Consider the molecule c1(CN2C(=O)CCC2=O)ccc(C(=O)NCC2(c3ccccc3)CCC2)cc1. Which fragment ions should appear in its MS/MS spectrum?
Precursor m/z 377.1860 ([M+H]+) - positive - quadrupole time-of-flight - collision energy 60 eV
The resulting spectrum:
strong (>30%): 91.0546 106.0655
medium (5-30%): 105.0341 107.0498 117.0703 134.0607 216.0668
weak (<5%): 115.0546
